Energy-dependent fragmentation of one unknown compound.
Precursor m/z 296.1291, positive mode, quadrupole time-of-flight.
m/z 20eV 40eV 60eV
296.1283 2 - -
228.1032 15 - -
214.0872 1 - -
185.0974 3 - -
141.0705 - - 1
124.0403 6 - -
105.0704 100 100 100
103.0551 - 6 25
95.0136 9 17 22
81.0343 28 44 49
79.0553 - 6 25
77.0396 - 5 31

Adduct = [M+H]+
Fragments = 228.1032 C14H14NO2+, 105.0704 C8H9+, 103.0551 C8H7+, 95.0136 C5H3O2+, 81.0343 C5H5O+, 79.0553 C6H7+, 77.0396 C6H5+
Formula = C18H17NO3
Smiles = Cc1ccc(CN(Cc2ccco2)C(=O)c2ccco2)cc1
